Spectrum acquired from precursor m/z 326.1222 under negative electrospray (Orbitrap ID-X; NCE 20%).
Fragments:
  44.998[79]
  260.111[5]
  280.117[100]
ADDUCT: [M+HCOO]-
FORMULA: C12H18F3NO3
SMILES: CC(C)(C)OC(=O)N1CCC(C(=O)C(F)(F)F)CC1
